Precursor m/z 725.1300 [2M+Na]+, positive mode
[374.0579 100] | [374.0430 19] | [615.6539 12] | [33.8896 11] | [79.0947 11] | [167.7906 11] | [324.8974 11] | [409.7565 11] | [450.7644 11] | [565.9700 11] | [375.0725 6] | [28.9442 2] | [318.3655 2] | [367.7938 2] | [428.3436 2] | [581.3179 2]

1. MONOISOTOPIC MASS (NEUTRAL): 351.0696
2. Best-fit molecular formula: C17H18ClNO3S
3. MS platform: Bruker timsTOF Pro 2
4. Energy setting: 40 eV
5. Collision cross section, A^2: 233.1
